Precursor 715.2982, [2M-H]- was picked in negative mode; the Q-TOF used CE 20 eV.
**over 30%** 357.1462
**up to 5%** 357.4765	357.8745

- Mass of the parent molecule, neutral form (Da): 358.1529
- Assigned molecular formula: C19H22N2O5
